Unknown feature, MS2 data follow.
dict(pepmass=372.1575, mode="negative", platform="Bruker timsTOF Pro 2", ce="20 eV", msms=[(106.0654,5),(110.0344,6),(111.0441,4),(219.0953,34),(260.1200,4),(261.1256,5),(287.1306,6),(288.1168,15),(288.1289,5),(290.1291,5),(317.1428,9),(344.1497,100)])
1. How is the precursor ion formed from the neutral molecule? [M-H]-
2. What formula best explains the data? C20H19N7O
3. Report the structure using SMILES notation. CN(Cc1cn(-c2ccccc2)nc1-c1ccccc1)C(=O)Cn1cnnn1
